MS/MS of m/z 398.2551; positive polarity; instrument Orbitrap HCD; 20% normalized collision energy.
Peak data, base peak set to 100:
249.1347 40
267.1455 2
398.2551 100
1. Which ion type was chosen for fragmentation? [M+H]+
2. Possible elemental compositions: C22H31N5O2 (+0.1 ppm), C17H34F3N5S (-2.2 ppm), C21H35NO6 (+3.5 ppm), C21H36ClN3O2 (-4.5 ppm), C18H39NO6S (-5.0 ppm); 18 CHNOPSFCl formulas within 5 ppm
3. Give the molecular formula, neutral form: C22H31N5O2
4. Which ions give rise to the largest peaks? 249.1347 C12H17N4O2+
5. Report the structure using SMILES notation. CCCCN(C(=O)Cn1nc(C(=O)N2CCN(C)CC2)cc1C)c1ccccc1
